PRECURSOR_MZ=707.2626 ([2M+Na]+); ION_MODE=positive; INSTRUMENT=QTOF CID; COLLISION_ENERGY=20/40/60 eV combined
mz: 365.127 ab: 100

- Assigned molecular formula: C22H18N2O2
